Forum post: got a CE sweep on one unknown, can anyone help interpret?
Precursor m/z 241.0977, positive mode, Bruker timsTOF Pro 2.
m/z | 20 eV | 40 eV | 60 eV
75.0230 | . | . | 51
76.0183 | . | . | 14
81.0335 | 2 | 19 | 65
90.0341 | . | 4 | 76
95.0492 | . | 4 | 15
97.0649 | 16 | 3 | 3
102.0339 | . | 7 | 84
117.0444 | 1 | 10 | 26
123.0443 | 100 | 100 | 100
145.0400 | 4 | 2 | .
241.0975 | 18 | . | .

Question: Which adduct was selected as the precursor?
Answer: [M+H]+
Question: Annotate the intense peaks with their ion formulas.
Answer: 123.0443 C7H7O2+, 117.0444 C7H5N2+, 102.0339 C7H4N+, 97.0649 C6H9O+, 95.0492 C6H7O+, 90.0341 C6H4N+, 81.0335 C5H5O+, 76.0183 C5H2N+
Question: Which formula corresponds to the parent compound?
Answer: C14H12N2O2
Question: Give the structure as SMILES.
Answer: Cc1cc(C(=O)Nc2cccc(C#N)c2)c(C)o1
